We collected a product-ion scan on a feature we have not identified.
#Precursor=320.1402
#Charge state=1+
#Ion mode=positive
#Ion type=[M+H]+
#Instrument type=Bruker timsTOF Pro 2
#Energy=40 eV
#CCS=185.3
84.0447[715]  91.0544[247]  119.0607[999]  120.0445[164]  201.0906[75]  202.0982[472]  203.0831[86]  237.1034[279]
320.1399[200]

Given [M+H]+, one obtains M = 320.1402 - 1.0073 = 319.1329 Da.
For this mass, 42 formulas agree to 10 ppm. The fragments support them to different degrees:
C16H18FN3O3 -0.9 ppm, 100%
C19H17N3O2 +2.7 ppm, 100%
C9H15F2N9O2 +3.9 ppm, 100%
Candidate C19H17N3O2 preferred (+2.7 ppm, RDBE 13); candidates such as C16H18FN3O3 achieve the same coverage only with more heteroatom kinds.
MS2 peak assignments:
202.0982 C11H12N3O+, loss of C8H6O
120.0445 C7H6NO+, loss of C12H12N2O
91.0544 C7H7+, loss of C12H11N3O2; benzyl/tropylium
Each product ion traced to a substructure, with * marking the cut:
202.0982 *Nc1ccc(-c2nc(C)cc(=O)[nH]2)cc1
120.0445 *C(=O)Nc1ccc(*)cc1
91.0544 *Cc1ccccc1
Name: N-[4-(4-methyl-6-oxo-1,6-dihydropyrimidin-2-yl)phenyl]-2-phenylacetamide; Formula: C19H17N3O2; SMILES: c1(=O)cc(C)nc(-c2ccc(NC(=O)Cc3ccccc3)cc2)[nH]1
